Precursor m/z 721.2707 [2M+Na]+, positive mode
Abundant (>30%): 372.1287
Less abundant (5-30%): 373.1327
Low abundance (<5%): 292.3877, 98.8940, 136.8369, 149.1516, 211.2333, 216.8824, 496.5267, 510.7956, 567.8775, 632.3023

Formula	C18H18F3N3O
Instrument	Bruker timsTOF Pro 2
Collision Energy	40 eV
Ccs	255.1
